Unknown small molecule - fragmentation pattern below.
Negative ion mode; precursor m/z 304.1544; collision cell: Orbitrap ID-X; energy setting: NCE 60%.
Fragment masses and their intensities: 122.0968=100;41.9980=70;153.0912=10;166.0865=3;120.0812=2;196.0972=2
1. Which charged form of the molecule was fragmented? [M-H]-
2. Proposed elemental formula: C17H23NO4
3. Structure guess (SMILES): O=C(NC(CC1CCCCC1)C(=O)O)OCc1ccccc1
